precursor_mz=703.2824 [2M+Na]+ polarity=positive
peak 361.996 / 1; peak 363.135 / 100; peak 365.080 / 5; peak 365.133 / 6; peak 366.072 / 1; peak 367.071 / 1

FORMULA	C16H24N2O4S
INSTRUMENT	Bruker timsTOF Pro 2
COLLISION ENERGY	20 eV
CCS	261.7
